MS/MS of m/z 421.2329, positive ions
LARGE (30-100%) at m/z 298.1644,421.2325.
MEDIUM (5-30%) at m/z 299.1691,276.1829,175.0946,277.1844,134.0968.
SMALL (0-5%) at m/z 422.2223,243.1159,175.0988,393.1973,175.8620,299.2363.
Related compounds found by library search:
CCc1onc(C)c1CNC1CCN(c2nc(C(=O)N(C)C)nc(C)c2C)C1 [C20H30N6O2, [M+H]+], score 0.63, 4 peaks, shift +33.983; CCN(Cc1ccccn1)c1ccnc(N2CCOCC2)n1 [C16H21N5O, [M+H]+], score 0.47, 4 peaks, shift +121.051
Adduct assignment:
[M+Na]+
Formulas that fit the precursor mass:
C21H30N6O2 (+1.6 ppm), C18H34ClF3N4 (+3.2 ppm), C13H34N8O4S (+3.3 ppm), C18H31F5N4 (-8.1 ppm); 53 CHNOPSFCl formulas within 10 ppm
Neutral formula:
C21H30N6O2
What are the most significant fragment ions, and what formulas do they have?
393.1973 C19H26N6NaO2+, 298.1644 C14H21N5NaO+, 276.1829 C14H22N5O+, 175.0988 C9H11N4+, 175.0946 C7H12N4Na+
Losses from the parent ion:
C2H4 (ethylene) to 393.1973
Inferred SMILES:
Cc1nc(C(=O)N(C)C)nc(N2CCC(NCc3cc(C4CCC4)on3)C2)c1C
MS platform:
Bruker timsTOF Pro 2
CE:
20/40/60 eV combined
CCS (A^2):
207.3
